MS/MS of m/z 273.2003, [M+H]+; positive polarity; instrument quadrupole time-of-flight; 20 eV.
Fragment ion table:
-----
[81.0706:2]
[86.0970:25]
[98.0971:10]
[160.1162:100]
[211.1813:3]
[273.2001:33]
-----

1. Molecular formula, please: C14H28N2OS
2. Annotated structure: CC(C)(C)C(N)C(=O)N1CCCCC(SCC)C1
